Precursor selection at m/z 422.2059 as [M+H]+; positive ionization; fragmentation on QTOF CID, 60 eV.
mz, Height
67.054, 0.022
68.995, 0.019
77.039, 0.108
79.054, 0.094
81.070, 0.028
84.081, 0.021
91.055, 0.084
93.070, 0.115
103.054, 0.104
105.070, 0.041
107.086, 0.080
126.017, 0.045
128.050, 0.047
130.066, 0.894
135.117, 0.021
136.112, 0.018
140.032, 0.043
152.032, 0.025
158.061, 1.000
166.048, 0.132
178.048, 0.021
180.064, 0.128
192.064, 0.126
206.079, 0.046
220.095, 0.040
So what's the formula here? C22H26F3N3O2. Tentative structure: Cn1ccc2cc(C(=O)N3CCC(C4CCCN(C(=O)C(F)(F)F)C4)CC3)ccc21. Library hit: 2,2,2-trifluoro-1-[1'-(1-methyl-1H-indole-5-carbonyl)-[3,4'-bipiperidin]-1-yl]ethan-1-one.
